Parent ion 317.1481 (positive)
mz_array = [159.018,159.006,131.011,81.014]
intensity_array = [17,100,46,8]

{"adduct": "[M+H]+", "formula": "C15H19F3N2O2", "name": "3-{[1-(2,3,4-trifluorobenzoyl)piperidin-4-yl]oxy}propan-1-amine", "smiles": "NCCCOC1CCN(C(=O)c2ccc(F)c(F)c2F)CC1", "instrument": "Bruker timsTOF Pro 2", "collision_energy": "60 eV", "ccs": "166.0"}
